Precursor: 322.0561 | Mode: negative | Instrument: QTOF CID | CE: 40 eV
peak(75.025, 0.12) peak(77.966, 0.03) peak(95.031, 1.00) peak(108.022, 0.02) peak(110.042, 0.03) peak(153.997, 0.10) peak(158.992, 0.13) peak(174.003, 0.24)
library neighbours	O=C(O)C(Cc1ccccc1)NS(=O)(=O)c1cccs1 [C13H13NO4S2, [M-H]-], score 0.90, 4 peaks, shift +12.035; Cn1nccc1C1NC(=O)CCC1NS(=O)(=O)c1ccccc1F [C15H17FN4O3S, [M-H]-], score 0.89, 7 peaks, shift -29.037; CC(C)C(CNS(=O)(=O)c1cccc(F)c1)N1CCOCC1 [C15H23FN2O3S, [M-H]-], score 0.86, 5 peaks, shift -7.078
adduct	[M-H]-
formula	C15H14FNO4S
fragments	174.003 C6H5FNO2S-, 158.992 C6H4FO2S-, 95.031 C6H4F-
name	2-(2-fluorobenzenesulfonamido)-3-phenylpropanoic acid
smiles	O=C(O)C(Cc1ccccc1)NS(=O)(=O)c1ccccc1F
